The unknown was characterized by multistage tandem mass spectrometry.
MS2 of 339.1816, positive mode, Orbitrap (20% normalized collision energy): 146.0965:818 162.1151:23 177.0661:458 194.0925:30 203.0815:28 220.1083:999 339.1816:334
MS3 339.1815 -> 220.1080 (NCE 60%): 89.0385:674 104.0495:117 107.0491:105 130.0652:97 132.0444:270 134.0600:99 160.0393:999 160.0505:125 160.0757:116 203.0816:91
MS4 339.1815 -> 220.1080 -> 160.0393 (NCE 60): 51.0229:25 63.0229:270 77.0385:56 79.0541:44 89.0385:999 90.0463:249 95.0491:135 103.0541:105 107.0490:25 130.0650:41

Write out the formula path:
C19H23N4O2+ -(C8H9N)-> C11H14N3O2+ -(C2H8N2)-> C9H6NO2+
Question: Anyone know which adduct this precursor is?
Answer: [M+H]+
Question: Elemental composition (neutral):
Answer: C19H22N4O2
Question: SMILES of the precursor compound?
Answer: CN1CCN(C(=O)c2ccc(CNC(N)=O)cc2)Cc2ccccc21
